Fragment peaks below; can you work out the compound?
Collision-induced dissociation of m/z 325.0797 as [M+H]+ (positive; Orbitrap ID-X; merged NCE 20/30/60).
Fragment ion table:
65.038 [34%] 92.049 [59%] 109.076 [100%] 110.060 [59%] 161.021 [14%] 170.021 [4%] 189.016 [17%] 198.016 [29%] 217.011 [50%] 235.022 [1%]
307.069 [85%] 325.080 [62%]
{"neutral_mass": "324.0722", "neutral_losses": "H2O (water) to 307.069", "formula": "C15H11F3N2O3", "rdbe": "10", "smiles": "Cc1cccc(NC(=O)c2ccc(C(F)(F)F)cc2C(=O)O)n1"}
